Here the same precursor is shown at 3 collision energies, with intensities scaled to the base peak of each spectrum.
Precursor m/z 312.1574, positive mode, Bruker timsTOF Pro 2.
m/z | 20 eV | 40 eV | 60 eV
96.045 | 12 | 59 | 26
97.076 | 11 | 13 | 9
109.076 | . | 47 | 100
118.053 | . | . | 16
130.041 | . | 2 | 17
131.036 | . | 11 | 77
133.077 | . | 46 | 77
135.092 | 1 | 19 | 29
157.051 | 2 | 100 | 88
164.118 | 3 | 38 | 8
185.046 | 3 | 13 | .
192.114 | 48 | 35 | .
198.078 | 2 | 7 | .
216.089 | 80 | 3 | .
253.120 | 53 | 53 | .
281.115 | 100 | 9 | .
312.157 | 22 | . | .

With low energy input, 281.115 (C14H13N6O+) is the prominent product ion; with high energy input, 109.076 (C6H9N2+) is.
Adduct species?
[M+H]+
Label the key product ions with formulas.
281.115 C14H13N6O+; 253.120 C13H13N6+; 216.089 C10H10N5O+; 192.114 C10H14N3O+; 185.046 C9H5N4O+; 164.118 C9H14N3+; 157.051 C8H5N4+; 135.092 C8H11N2+
Neutral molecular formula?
C15H17N7O
Connectivity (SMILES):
Cc1c(C2C(Nc3ccc(C#N)nn3)CC(=O)N2C)cnn1C
